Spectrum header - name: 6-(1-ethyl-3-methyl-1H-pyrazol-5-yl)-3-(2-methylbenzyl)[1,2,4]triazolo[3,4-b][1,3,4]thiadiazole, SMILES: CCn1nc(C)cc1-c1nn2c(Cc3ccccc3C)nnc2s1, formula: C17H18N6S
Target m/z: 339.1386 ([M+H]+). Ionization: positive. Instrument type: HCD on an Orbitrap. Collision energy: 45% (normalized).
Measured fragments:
44.9793 : 4
81.0445 : 5
83.9901 : 12
85.0104 : 11
93.0445 : 17
105.0697 : 26
114.0119 : 29
121.0506 : 26
132.0224 : 19
134.0711 : 12
140.0276 : 8
149.0820 : 52
153.0479 : 6
158.0380 : 16
206.0745 : 100
219.0447 : 19
232.0903 : 54
247.0759 : 6
311.1073 : 10
339.1382 : 6
